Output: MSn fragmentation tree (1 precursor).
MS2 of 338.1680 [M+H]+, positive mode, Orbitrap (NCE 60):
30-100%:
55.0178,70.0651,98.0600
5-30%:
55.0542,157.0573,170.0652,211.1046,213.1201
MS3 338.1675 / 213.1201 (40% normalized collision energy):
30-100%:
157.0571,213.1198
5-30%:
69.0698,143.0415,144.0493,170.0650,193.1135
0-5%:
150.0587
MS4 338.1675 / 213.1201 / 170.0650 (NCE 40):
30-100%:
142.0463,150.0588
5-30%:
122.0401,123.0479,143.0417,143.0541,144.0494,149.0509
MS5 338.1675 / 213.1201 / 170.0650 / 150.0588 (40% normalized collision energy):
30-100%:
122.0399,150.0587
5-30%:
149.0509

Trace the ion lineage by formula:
C17H22F2N3O2+, minus C6H7NO2 gives C11H15F2N2+, minus C3H7 gives C8H8F2N2+, minus FH gives C8H7FN2+
Formula: C17H21F2N3O2
Smiles: O=C1CCCC(C(=O)Nc2cc(F)c(F)cc2N2CCCCC2)N1
